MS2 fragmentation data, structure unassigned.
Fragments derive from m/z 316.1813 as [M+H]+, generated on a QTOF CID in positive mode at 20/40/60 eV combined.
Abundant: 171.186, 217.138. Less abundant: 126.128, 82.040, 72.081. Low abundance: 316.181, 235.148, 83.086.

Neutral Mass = 315.1729
Precursor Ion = C13H26N5O2S+
Fragments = 217.138 C10H21N2OS+; 171.186 C10H23N2+; 126.128 C8H16N+
Formula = C13H25N5O2S
Rdbe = 4
Groups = tertiary amine; sulfonamide
Smiles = CN(C)CCN(C1CCCCC1)S(=O)(=O)c1cnnn1C
